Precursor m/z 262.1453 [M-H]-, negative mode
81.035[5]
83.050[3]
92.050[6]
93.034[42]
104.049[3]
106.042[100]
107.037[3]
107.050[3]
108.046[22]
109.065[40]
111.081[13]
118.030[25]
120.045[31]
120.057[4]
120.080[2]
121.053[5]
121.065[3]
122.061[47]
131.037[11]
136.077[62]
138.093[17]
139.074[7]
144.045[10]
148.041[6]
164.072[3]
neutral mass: 263.1521
candidate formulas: C8H21N7OS (-1.0 ppm), C15H21NO3 (+1.6 ppm), C10H22ClN5O (+4.9 ppm), C9H22N5O2P (+5.6 ppm), C8H18FN7O2 (+7.5 ppm); 8 CHNOPSFCl formulas within 10 ppm
formula: C15H21NO3
precursor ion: C15H20NO3-
fragments: 136.077 C8H10NO-; 122.061 C7H8NO-; 106.042 C7H6O-
groups: amide, phenol, alcohol, benzene ring
smiles: O=C(CC1CCCCC1O)NCc1cccc(O)c1
instrument: Bruker timsTOF Pro 2
collision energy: 60 eV
ccs: 160.8
